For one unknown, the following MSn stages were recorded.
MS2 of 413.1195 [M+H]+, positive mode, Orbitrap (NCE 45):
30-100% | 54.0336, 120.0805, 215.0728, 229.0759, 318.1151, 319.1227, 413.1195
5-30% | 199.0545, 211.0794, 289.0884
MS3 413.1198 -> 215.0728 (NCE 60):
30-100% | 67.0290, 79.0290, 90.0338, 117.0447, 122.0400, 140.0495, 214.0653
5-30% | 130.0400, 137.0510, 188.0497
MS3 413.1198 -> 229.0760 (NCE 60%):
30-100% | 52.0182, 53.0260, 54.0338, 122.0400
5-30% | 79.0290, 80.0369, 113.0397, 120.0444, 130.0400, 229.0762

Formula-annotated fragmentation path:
C19H18FN6O2S+ -(C8H10N2O2S)-> C11H8FN4+
What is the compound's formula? C19H17FN6O2S
Best-matching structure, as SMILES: c1ccc(-c2nnc3ccc(NCc4ccc(S(=O)(=O)NC)cc4)nn23)c(F)c1
